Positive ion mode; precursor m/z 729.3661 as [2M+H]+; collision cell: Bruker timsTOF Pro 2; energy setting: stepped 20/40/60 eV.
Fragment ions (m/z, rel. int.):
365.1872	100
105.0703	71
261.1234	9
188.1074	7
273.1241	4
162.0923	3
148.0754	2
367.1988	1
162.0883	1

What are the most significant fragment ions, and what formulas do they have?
365.1872 C22H25N2O3+, 261.1234 C14H17N2O3+, 105.0703 C8H9+
Elemental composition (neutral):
C22H24N2O3
What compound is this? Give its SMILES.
C1CN(C(=O)C2CCC(=O)N2Cc2ccc(C)cc2)Cc2ccc(O)cc21
